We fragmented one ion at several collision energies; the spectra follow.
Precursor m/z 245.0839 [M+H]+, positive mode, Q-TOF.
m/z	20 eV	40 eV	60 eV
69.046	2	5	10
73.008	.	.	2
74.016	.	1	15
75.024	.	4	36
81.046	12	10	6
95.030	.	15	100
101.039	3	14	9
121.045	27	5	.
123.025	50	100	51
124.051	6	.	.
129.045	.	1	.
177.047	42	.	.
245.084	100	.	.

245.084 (C12H10FN4O+) dominates at low energy and 95.030 (C6H4F+) at high energy.
Fragments	177.047 C9H6FN2O+; 95.030 C6H4F+; 69.046 C3H5N2+
Formula	C12H9FN4O
Name	2-(2-fluorophenyl)-5-[(1H-imidazol-1-yl)methyl]-1,3,4-oxadiazole
Smiles	Fc1ccccc1-c1nnc(Cn2ccnc2)o1
